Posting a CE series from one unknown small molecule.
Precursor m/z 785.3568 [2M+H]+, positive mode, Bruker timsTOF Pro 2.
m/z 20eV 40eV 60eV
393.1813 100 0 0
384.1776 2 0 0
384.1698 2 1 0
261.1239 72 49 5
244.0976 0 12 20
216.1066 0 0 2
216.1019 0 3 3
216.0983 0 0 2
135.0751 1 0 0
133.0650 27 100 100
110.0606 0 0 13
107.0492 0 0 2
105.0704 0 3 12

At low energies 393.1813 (C23H25N2O4+) dominates the spectrum; 133.0650 (C9H9O+) does so at high energies.
{"formula": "C23H24N2O4", "smiles": "Cc1noc(C)c1COc1ccc(CC(=O)NC2CCOc3ccccc32)cc1", "name": "N-(3,4-dihydro-2H-1-benzopyran-4-yl)-2-{4-[(3,5-dimethyl-1,2-oxazol-4-yl)methoxy]phenyl}acetamide"}
